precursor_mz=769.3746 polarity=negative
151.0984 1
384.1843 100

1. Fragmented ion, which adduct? [2M-H]-
2. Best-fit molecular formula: C20H24FN5O2
3. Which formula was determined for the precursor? C40H47F2N10O4-
4. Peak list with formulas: 384.1843 C20H23FN5O2-
5. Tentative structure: O=C(c1ccc(F)cc1)N1CCCC(C(=O)N2CCC(c3nnc[nH]3)CC2)C1
6. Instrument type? Bruker timsTOF Pro 2
7. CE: 40 eV
8. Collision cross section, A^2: 271.3
